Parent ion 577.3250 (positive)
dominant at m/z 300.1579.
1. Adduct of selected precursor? [2M+Na]+
2. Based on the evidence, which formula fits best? C16H23NO3
3. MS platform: Bruker timsTOF Pro 2
4. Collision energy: 20 eV
5. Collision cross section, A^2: 247.9
